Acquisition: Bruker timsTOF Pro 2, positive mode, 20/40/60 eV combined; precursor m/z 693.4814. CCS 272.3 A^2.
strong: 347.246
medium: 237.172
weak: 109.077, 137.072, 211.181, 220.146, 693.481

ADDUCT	[2M+H]+
FORMULA	C19H30N4O2
SMILES	Cc1n[nH]c(C)c1CC(=O)N1CCC(NC(=O)C2CCCCC2)CC1
